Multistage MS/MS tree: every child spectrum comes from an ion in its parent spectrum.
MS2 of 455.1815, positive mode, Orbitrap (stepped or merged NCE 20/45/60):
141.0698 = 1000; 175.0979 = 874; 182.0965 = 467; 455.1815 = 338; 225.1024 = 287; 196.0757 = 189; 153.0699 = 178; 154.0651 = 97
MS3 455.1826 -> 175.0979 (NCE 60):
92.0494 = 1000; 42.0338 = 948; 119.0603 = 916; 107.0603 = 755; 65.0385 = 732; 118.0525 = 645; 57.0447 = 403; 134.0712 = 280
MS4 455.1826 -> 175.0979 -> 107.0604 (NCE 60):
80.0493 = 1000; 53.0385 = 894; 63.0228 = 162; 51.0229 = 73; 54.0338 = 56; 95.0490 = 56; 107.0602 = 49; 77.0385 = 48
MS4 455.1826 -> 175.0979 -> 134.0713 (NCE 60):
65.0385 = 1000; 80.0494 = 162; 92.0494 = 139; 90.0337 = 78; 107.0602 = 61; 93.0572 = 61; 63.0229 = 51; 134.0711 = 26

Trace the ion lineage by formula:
C25H23N6O3+ -(C16H12N2O3)-> C9H11N4+ -(C2H3N)-> C7H8N3+
Anyone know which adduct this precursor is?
[M+H]+
Formula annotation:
C25H22N6O3
Which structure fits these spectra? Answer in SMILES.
Cc1nc(-c2ccc(NC(=O)CN3C(=O)NC(C)(c4ccc5ccccc5c4)C3=O)cc2)n[nH]1
